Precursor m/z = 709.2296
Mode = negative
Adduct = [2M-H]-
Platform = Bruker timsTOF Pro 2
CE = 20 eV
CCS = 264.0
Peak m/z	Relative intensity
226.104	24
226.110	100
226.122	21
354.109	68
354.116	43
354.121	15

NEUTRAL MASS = 355.1187
FORMULA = C17H22ClNO5
SMILES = O(CCC(=O)N(CCC(=O)O)C1CCOCC1)c1ccc(Cl)cc1
